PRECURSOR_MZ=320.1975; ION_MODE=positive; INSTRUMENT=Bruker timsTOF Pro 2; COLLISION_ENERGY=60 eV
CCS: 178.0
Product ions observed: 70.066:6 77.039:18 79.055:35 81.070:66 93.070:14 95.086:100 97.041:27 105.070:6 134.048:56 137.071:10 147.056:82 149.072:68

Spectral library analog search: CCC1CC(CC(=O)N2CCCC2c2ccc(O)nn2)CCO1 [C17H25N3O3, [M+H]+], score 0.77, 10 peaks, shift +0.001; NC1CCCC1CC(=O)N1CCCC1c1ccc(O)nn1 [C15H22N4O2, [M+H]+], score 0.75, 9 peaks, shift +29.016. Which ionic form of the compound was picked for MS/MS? [M+H]+. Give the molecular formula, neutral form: C17H25N3O3. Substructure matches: amide; methoxy; pyrrolidine. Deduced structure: COC1CCCC(CC(=O)N2CCCC2c2ccc(O)nn2)C1. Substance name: 1-[2-(6-hydroxypyridazin-3-yl)pyrrolidin-1-yl]-2-(3-methoxycyclohexyl)ethan-1-one.
